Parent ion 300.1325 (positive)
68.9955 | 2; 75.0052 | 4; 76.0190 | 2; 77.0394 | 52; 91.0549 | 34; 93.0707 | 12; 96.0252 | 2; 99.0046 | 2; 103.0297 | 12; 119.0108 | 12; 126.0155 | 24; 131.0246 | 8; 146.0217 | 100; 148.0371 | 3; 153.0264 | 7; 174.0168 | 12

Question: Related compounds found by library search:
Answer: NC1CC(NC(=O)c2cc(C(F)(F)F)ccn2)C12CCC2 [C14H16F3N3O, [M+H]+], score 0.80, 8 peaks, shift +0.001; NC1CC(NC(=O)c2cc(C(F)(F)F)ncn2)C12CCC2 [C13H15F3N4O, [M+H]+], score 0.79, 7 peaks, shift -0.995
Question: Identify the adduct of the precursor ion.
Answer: [M+H]+
Question: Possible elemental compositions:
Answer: C9H22FN5OS2 (+0.8 ppm), C11H17F4N3O2 (-1.6 ppm), C14H16F3N3O (+2.3 ppm), C16H17N3O3 (-5.9 ppm), C9H17N9OS (-8.2 ppm); 33 CHNOPSFCl formulas within 10 ppm
Question: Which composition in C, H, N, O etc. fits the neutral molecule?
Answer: C14H16F3N3O
Question: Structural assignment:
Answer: c1(C(F)(F)F)ccncc1C(=O)N1C2CCC1(CN)CC2
Question: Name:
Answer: 1-{7-[4-(trifluoromethyl)pyridine-3-carbonyl]-7-azabicyclo[2.2.1]heptan-1-yl}methanamine
Question: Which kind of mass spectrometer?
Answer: Bruker timsTOF Pro 2
Question: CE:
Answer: 60 eV
Question: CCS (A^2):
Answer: 162.6
